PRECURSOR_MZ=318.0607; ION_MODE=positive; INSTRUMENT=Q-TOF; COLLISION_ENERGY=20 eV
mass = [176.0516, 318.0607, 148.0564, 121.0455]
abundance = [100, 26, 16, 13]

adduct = [M+H]+
formula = C16H12FNO3S
groups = benzene ring, aryl fluoride
smiles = O=S(=O)(Cc1coc(-c2ccc(F)cc2)n1)c1ccccc1
